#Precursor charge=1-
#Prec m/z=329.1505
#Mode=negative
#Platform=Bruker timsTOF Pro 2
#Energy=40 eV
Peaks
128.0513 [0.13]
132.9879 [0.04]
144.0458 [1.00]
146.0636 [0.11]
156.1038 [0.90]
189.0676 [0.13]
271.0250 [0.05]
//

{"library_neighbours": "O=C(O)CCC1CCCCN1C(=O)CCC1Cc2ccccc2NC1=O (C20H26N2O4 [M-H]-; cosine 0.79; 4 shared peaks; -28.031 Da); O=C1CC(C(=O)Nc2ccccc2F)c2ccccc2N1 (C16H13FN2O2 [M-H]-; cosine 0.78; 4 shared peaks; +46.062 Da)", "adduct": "[M-H]-", "formula": "C18H22N2O4", "fragments": "189.0676 C10H9N2O2-; 156.1038 C8H14NO2-; 146.0636 C9H8NO-; 144.0458 C9H6NO-; 128.0513 C9H6N-", "smiles": "O=C(O)CCC1CCN(C(=O)CN2Cc3ccccc3C2=O)CC1"}
